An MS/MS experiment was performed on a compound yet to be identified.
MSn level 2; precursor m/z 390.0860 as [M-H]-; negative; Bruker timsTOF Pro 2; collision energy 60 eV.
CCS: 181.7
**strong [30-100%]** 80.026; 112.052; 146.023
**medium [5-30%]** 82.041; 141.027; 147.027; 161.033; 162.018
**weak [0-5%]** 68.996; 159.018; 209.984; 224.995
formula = C14H16F3N5O3S
groups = methoxy, sulfonamide, pyridine, trifluoromethyl
smiles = COCc1nc2n(n1)CCCC2NS(=O)(=O)c1ccc(C(F)(F)F)nc1
